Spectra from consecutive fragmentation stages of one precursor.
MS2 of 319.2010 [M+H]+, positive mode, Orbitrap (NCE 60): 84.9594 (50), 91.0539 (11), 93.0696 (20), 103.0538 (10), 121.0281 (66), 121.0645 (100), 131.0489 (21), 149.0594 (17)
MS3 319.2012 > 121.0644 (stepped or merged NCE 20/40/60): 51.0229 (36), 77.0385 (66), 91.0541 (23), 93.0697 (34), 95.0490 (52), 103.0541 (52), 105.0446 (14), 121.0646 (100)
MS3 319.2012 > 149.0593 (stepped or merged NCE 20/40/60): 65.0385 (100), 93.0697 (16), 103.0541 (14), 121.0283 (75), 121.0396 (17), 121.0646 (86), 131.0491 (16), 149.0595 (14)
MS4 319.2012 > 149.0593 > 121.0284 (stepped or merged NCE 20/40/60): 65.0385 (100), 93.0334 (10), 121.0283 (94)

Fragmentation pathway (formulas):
C18H27N2O3+ -(C9H18N2O)-> C9H9O2+ -(C2H4)-> C7H5O2+
Which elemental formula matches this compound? C18H26N2O3
Canonical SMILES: CC(C)(C)OC(=O)N1CCC(C(=O)NCc2ccccc2)CC1
Common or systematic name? N-BENZYL 1-BOC-PIPERIDINE-4-CARBOXAMIDE
